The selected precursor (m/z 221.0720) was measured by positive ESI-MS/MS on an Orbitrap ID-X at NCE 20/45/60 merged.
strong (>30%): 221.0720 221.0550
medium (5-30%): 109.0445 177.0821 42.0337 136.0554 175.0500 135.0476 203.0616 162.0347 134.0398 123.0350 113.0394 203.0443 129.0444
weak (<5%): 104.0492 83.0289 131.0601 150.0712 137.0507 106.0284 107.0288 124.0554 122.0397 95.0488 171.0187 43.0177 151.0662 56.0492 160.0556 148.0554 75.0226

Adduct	[M+H]+
Neutral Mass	220.0648
Precursor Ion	C11H10FN2O2+
Fragments	203.0616 C11H8FN2O+, 177.0821 C10H10FN2+, 109.0445 C7H6F+
Neutral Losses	H2O (water) to 203.0616; CO2 (carbon dioxide) to 177.0821
Diagnostic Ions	109.0445 = fluorobenzyl
Formula	C11H9FN2O2
Rdbe	8
Groups	carboxylic acid, benzene ring, pyrazole, aryl fluoride
Smiles	C(=O)(O)c1cn(-c2ccc(F)cc2)nc1C
